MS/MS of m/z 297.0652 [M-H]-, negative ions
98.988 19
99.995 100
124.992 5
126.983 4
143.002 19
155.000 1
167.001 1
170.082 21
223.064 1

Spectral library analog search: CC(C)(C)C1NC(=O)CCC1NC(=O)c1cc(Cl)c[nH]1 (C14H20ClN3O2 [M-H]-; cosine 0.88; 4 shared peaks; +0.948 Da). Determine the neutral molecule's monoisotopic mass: 298.0720. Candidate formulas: C12H15FN4S2 (+0.9 ppm), C13H15ClN2O4 (+1.5 ppm), C14H10F4N2O (-1.5 ppm), C15H6N8 (+3.1 ppm); 52 CHNOPSFCl formulas within 10 ppm. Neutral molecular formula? C13H15ClN2O4. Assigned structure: O=C(c1cc(Cl)c[nH]1)N1CC2COCCC2(C(=O)O)C1. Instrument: Bruker timsTOF Pro 2. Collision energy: 60 eV. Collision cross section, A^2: 164.6.
